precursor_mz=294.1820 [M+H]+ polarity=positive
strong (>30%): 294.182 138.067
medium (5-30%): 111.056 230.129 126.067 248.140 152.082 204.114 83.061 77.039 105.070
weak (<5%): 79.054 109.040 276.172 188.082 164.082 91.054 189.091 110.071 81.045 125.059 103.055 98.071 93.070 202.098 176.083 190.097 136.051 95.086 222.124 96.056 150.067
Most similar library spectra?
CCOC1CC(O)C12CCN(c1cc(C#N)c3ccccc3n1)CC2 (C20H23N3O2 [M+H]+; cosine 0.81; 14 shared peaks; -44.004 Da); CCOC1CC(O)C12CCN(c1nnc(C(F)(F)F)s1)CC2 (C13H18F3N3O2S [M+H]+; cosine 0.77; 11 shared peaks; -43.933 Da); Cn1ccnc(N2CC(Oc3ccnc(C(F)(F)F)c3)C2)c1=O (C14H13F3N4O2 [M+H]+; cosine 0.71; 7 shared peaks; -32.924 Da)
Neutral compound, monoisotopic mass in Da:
293.1739
Candidate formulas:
C8H23N9OS (+0.3 ppm), C15H23N3O3 (+2.7 ppm), C9H24N7O2P (+6.2 ppm), C10H21F2N7O (-9.7 ppm); 14 CHNOPSFCl formulas within 10 ppm
Neutral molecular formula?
C15H23N3O3
Ion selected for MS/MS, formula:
C15H24N3O3+
Fragment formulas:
248.140 C13H18N3O2+, 230.129 C13H16N3O+, 138.067 C6H8N3O+, 126.067 C5H8N3O+, 111.056 C5H7N2O+
So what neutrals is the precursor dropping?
C2H6O (ethanol) to 248.140
Can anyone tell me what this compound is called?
3-{1-ethoxy-3-hydroxy-7-azaspiro[3.5]nonan-7-yl}-1-methyl-1,2-dihydropyrazin-2-one
Write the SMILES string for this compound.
CCOC1CC(O)C12CCN(c1nccn(C)c1=O)CC2
Which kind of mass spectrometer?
Bruker timsTOF Pro 2
Which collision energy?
20/40/60 eV combined
CCS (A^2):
168.8
